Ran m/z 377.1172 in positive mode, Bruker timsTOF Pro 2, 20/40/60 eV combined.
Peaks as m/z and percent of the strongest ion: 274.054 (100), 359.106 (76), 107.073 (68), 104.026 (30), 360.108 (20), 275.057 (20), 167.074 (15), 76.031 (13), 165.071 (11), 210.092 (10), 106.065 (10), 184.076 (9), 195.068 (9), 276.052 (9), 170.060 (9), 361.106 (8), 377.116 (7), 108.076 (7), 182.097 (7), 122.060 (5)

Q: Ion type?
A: [M+H]+
Q: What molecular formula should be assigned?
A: C18H20N2O5S
Q: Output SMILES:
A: Cc1cccc(NS(=O)(=O)c2cccc(C(=O)NCC(C)C(=O)O)c2)c1
Q: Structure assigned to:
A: 2-methyl-3-({3-[(3-methylphenyl)sulfamoyl]phenyl}formamido)propanoic acid
